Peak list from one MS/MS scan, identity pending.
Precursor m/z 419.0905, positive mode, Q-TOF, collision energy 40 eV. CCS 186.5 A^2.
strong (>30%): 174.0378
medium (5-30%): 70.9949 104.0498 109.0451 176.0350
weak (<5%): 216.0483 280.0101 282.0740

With [M+H]+ as the ion type, we get M = 419.0905 - 1.0073 = 418.0832.
Of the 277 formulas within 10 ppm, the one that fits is C20H19FN2O3S2 (+2.7 ppm, RDBE 12).
Product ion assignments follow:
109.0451 C7H6F+, loss of C13H14N2O3S2; fluorobenzyl
104.0498 C7H6N+, loss of C13H14FNO3S2
Correct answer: CN(Cc1cccc(F)c1)C(=O)CS(=O)(=O)Cc1csc(-c2ccccc2)n1 with formula C20H19FN2O3S2
